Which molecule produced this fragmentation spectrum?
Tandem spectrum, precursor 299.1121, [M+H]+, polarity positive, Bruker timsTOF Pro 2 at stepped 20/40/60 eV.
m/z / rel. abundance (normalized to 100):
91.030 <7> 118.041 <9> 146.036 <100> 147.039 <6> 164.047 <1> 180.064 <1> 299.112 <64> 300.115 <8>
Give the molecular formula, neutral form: C13H13F3N4O
Which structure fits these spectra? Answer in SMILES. O=C(c1cc2ncccn2n1)N1CCC(C(F)(F)F)CC1
